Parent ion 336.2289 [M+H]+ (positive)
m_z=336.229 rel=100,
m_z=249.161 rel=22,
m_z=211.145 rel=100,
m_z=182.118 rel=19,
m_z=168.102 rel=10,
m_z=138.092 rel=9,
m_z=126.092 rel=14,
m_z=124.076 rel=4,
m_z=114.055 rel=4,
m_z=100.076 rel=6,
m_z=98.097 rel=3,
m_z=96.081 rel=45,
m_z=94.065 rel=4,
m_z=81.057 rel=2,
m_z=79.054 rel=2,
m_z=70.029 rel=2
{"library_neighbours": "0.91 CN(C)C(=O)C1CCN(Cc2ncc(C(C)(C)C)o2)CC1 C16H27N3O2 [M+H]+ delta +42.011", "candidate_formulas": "C18H29N3O3 (+2.2 ppm), C18H29F4N (-5.9 ppm), C15H33N3O3S (-7.9 ppm); 16 CHNOPSFCl formulas within 10 ppm", "formula": "C18H29N3O3", "fragments": "249.161 C14H21N2O2+, 211.145 C11H19N2O2+, 182.118 C10H16NO2+, 168.102 C9H14NO2+, 138.092 C8H12NO+, 126.092 C7H12NO+, 100.076 C5H10NO+, 96.081 C6H10N+", "diagnostic_ions": "100.076 = methylene-morpholinium", "smiles": "O1CCN(C(=O)C2CCN(Cc3ncc(C(C)(C)C)o3)CC2)CC1", "instrument": "Bruker timsTOF Pro 2", "collision_energy": "stepped 20/40/60 eV", "ccs": "188.7"}
